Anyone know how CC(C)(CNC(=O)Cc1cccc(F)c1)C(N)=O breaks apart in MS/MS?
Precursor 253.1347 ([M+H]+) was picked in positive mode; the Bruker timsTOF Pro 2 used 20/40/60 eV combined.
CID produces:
large at m/z 72.081 [C4H10N+], 109.045 [C7H6F+], 208.115 [C12H15FNO+], 236.108 [C13H15FNO2+].
medium at m/z 83.030, 237.115 [C13H16FNO2+].
Collision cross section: 156.3
